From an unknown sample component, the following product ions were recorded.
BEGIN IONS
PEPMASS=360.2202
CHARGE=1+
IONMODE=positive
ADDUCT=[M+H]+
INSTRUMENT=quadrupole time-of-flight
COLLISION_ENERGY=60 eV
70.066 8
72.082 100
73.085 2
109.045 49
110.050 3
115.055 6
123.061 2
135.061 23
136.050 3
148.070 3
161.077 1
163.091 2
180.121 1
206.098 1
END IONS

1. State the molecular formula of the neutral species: C19H26FN5O
2. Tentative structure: Fc1ccc(CC2CCCN2C(=O)Nc2ccn(CCN(C)C)n2)cc1
